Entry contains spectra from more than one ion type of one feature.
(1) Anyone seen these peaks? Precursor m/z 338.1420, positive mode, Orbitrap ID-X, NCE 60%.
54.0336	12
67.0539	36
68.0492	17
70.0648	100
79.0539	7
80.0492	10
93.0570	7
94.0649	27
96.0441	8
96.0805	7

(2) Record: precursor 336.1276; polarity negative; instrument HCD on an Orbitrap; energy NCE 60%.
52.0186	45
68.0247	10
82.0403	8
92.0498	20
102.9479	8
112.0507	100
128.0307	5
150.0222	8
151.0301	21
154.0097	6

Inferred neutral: 337.1347 from 338.1420 as [M+H]+, 337.1349 from 336.1276 as [M-H]-
Question: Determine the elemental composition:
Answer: C15H17F2N5O2
Question: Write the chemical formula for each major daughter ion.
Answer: from the [M-H]- precursor, 52.0186 C3H2N-
Question: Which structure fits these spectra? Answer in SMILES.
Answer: COCc1cn(C2CCN(C(=O)Nc3c(F)cccc3F)C2)nn1
